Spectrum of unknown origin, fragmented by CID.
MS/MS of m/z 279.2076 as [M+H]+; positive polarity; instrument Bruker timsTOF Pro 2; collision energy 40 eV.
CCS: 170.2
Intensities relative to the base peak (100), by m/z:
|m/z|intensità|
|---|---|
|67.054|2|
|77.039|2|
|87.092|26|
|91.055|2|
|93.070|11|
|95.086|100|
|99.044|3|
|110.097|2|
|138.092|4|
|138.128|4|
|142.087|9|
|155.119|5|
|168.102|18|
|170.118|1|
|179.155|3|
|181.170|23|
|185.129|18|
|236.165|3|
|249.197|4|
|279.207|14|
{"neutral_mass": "278.1994", "formula": "C16H26N2O2", "rdbe": "5", "smiles": "O=C(C1CCOC1)N1CCN(C2CC3CCC2C3)CC1"}
